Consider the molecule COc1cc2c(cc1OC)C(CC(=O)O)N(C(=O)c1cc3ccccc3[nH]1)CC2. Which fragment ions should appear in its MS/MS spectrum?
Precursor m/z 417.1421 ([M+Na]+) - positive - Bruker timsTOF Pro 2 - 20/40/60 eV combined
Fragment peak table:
192.103 (int. 52) 214.083 (int. 8) 214.087 (int. 8) 221.043 (int. 6) 373.152 (int. 100) 417.142 (int. 83).
Ion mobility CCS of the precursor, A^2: 212.4
